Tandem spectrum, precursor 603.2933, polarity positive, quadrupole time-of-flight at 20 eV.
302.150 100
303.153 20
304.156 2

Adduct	[2M+H]+
Formula	C16H19N3O3
Fragments	302.150 C16H20N3O3+
